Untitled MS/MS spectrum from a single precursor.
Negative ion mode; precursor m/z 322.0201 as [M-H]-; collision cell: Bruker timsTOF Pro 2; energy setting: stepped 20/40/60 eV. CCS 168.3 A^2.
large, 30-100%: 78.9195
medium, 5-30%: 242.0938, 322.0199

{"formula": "C13H14BrN3O2", "groups": "amide; furan; pyrazole; aryl bromide", "smiles": "Cc1oc(Br)cc1C(=O)Nc1ccnn1C1CCC1", "name": "5-bromo-N-(1-cyclobutyl-1H-pyrazol-5-yl)-2-methylfuran-3-carboxamide"}
